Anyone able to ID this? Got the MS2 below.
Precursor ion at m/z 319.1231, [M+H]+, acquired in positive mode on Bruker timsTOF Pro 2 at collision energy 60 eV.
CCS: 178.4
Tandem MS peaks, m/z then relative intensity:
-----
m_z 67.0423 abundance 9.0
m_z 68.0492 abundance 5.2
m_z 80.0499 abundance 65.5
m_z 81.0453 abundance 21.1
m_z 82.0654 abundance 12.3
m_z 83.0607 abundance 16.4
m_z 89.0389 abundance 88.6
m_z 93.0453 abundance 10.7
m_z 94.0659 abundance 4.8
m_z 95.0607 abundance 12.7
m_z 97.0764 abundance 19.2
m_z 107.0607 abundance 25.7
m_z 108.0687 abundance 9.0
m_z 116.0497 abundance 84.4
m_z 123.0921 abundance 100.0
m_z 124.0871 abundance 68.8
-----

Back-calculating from [M+H]+, 319.1231 - 1.0073 yields a neutral mass of 318.1158 Da.
Mass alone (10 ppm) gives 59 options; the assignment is C15H18N4O2S, error +2.4 ppm, RDBE 9.
Annotated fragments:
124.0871 C6H10N3+, loss of C9H9NO2S
123.0921 C7H11N2+, loss of C8H8N2O2S
116.0497 C8H6N+, loss of C7H13N3O2S
107.0607 C6H7N2+, loss of C9H12N2O2S
89.0389 C7H5+, loss of C8H14N4O2S
81.0453 C4H5N2+, loss of C11H14N2O2S
80.0499 C5H6N+, loss of C10H13N3O2S
For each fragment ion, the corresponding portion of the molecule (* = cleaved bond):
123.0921 *C(C)c1cn(C)nc1C
116.0497 *c1ccc(C#N)cc1C
89.0389 *c1ccc(*)c(C)c1
Answer: C15H18N4O2S, Cc1cc(C#N)ccc1S(=O)(=O)NC(C)c1cn(C)nc1C
Spatial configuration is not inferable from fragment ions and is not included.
